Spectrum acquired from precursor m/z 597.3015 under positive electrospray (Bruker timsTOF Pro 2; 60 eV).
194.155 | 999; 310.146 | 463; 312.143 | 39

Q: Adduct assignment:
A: [2M+Na]+
Q: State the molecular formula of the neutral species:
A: C14H25NO3S
Q: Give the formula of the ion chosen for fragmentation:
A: C28H50N2NaO6S2+
Q: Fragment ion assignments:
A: 310.146 C14H25NNaO3S+, 194.155 C12H20NO+
Q: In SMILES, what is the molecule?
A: CCS(=O)(=O)CC(C)N(C)C(=O)C1CC2CCC1C2
